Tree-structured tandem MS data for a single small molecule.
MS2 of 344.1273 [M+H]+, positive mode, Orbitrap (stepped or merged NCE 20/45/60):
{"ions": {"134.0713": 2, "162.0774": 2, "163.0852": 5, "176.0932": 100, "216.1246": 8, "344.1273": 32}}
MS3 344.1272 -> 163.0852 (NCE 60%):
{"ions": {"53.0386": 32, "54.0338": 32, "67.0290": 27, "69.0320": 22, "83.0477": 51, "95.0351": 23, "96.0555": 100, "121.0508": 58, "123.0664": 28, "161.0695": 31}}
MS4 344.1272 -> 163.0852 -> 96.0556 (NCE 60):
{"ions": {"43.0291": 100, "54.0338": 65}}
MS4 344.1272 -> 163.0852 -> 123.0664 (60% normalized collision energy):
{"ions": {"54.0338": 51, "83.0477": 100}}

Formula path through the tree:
C17H19ClN5O+ -(C10H10ClO)-> C7H9N5+ -(C2H2N)-> C5H7N4+
Formula	C17H18ClN5O
Smiles	CCc1cc(N2CCC(Oc3ccc(Cl)cc3)C2)n2ncnc2n1
